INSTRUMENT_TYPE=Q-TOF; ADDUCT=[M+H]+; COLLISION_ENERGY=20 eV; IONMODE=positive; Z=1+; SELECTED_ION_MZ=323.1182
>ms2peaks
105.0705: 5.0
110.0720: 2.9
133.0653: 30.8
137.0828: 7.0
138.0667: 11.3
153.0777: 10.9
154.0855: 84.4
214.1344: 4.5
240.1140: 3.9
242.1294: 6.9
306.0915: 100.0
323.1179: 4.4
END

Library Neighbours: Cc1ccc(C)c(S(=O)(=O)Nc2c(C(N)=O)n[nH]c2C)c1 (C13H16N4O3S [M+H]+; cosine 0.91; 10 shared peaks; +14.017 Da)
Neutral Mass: 322.1100
Candidate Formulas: C14H16ClFN6 (+0.1 ppm), C19H15FN2O2 (-2.6 ppm), C14H18N4O3S (+3.0 ppm); 60 CHNOPSFCl formulas within 10 ppm
Formula: C14H18N4O3S
Fragments: 306.0915 C14H16N3O3S+, 153.0777 C6H9N4O+, 138.0667 C6H8N3O+
Smiles: CCn1cc(NS(=O)(=O)c2ccc(C)cc2C)c(C(N)=O)n1
Name: 4-(2,4-dimethylbenzenesulfonamido)-1-ethyl-1H-pyrazole-3-carboxamide
